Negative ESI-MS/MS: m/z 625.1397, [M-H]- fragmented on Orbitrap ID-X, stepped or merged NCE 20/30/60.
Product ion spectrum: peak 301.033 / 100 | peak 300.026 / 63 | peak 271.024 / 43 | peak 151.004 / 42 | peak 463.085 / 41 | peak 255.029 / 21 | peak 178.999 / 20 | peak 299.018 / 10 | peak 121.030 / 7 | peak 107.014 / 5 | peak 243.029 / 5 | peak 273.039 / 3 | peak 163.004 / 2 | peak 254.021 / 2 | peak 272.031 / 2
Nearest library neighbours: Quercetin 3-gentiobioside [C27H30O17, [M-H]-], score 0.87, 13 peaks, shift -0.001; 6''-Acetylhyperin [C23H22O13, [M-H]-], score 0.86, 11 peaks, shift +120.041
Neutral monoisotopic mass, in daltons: 626.1483
Candidate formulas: C26H27N8O7PS (+1.4 ppm), C27H30O17 (-2.1 ppm), C20H23F5N10O6S (+4.3 ppm); 552 CHNOPSFCl formulas within 5 ppm
Give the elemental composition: C27H30O17
Precursor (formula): C27H29O17-
Write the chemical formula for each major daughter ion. 301.033 C15H9O7-; 300.026 C15H8O7-; 271.024 C14H7O6-
How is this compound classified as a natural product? Shikimates and Phenylpropanoids > Flavonoids > Flavonols
Give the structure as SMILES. O=c1c(OC2OC(CO)C(O)C(O)C2O)c(-c2ccc(OC3OC(CO)C(O)C(O)C3O)c(O)c2)oc2cc(O)cc(O)c12
What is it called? Quercetin 3,4'-diglucoside
